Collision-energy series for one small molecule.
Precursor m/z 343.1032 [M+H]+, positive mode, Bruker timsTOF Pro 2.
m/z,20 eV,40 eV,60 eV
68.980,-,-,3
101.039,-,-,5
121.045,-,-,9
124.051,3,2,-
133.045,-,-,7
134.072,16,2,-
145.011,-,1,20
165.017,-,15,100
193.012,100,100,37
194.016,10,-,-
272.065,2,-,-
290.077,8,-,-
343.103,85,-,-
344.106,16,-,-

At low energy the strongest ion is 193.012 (C10H6FOS+), but at high energy 165.017 (C9H6FS+) outgrows it.
What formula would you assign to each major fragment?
193.012 C10H6FOS+; 165.017 C9H6FS+; 145.011 C9H5S+; 134.072 C7H8N3+
Molecular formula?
C17H15FN4OS
Output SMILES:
Cc1cc(NC(=O)c2sc3ccc(F)cc3c2C)n(CCC#N)n1
